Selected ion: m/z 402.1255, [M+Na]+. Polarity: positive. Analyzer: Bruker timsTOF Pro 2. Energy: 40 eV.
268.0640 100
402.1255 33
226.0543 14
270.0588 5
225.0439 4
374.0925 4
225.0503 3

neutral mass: 379.1354
candidate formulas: C14H26F4NO2PS (+1.3 ppm), C12H23FN7O2PS (+1.9 ppm), C21H21N3O2S (+2.2 ppm), C12H25Cl2F2N5O2 (+2.5 ppm), C26H21NS (-8.4 ppm); 110 CHNOPSFCl formulas within 10 ppm
formula: C21H21N3O2S
precursor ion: C21H21N3NaO2S+
rdbe: 13
groups: amide, aniline nitrogen, benzene ring, thiazole
name: N-{4-[(3,4-dihydro-2H-1,4-benzoxazin-4-yl)methyl]-1,3-thiazol-2-yl}-N-(4-methylphenyl)acetamide
smiles: CC(=O)N(c1ccc(C)cc1)c1nc(CN2CCOc3ccccc32)cs1
